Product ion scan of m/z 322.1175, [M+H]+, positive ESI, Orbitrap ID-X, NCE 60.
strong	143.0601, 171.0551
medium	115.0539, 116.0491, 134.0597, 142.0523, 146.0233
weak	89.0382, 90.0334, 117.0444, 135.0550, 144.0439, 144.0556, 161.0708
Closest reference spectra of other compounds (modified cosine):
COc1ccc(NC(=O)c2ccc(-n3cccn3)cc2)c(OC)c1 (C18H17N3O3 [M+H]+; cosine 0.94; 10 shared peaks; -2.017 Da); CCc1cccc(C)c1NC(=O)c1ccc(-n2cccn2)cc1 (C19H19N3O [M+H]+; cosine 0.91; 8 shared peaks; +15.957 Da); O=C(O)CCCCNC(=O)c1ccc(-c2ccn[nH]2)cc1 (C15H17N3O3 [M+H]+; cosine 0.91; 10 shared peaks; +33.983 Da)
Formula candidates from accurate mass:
C13H24ClN3S2 (+0.6 ppm), C11H12FN9O2 (+1.3 ppm), C8H16ClF4N7 (+3.2 ppm), C18H15N3O3 (-3.5 ppm), C9H17FN7O3P (-3.8 ppm); 26 CHNOPSFCl formulas within 5 ppm
Best-fit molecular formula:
C18H15N3O3
Molecular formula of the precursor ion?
C18H16N3O3+
Exercise: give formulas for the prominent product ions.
171.0551 C10H7N2O+, 146.0233 C8H4NO2+, 143.0601 C9H7N2+
2D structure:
COC(=O)c1ccccc1NC(=O)c1ccc(-n2cccn2)cc1
